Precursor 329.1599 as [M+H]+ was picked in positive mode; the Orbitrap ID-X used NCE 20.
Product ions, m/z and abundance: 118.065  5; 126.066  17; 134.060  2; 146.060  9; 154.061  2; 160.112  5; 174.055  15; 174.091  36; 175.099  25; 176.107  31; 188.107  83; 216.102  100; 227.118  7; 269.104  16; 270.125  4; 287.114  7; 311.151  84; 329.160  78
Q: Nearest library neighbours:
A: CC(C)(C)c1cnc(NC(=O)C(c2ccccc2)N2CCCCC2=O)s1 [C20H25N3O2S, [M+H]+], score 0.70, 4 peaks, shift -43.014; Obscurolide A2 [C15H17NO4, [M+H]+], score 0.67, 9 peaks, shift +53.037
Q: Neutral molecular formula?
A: C17H20N4O3
Q: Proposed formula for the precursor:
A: C17H21N4O3+
Q: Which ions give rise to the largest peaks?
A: 311.151 C17H19N4O2+, 216.102 C13H14NO2+, 188.107 C12H14NO+
Q: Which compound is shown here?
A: 2-[(1-isopropyl-1H-indol-4-yl)oxy]-N-[(3-methyl-1,2,4-oxadiazol-5-yl)methyl]acetamide
Q: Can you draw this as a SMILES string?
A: n1(C(C)C)ccc2c(OCC(=O)NCc3nc(C)no3)cccc21
